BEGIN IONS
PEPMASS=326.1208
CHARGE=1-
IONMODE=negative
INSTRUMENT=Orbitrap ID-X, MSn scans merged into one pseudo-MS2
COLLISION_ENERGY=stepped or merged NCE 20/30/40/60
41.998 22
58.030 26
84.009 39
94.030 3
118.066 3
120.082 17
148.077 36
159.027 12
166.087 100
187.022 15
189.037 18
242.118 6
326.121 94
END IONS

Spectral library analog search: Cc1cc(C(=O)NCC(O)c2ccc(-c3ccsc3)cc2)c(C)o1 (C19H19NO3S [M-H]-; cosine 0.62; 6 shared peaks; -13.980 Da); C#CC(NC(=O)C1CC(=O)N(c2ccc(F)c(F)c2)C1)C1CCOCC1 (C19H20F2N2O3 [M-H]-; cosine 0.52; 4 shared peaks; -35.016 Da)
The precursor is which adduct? [M-H]-
Mass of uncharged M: 327.1293
Assigned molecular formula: C19H21NO2S
Fragmentation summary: 166.087 C9H12NO2-; 148.077 C9H10NO-; 84.009 C3H2NO2-
Marker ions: 41.998 = cyanate
Annotation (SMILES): O=C(NCC(O)c1ccc(-c2cccs2)cc1)C1CC=CCC1
